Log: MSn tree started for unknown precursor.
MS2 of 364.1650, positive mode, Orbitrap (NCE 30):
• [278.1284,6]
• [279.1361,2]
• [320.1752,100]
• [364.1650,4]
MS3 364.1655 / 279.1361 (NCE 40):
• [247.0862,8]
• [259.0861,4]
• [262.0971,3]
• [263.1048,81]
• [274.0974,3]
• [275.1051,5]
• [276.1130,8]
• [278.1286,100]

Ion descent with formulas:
C21H22N3O3+, minus C4H5O2 gives C17H17N3O+
{"adduct": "[M+H]+", "formula": "C21H21N3O3", "smiles": "c1c(-c2ccc3c(=O)c(C(=O)O)cn(C4CC4)c3c2C)cnc(NC)c1C", "name": "Ozenoxacin"}
